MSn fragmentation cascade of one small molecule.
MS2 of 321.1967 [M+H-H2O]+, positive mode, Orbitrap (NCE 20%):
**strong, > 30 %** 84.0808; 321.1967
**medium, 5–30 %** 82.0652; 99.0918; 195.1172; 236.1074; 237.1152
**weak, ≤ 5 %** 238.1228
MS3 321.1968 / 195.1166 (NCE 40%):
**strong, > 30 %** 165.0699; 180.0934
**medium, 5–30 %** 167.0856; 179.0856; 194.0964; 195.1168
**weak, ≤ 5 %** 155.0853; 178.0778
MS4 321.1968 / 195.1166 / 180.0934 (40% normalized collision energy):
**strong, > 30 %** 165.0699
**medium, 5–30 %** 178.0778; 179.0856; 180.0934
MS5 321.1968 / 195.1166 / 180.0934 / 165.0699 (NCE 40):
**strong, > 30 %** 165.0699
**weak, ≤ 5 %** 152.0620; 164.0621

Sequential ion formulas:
C21H25N2O+, minus C6H10N2O gives C15H15+, minus CH3 gives C14H12+, minus CH3 gives C13H9+
Which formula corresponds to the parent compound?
C21H26N2O2
Ontology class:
Diphenylmethanes
Structure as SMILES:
Cc1cccc(C(O)(C(=O)NN2CCCCC2)c2cccc(C)c2)c1
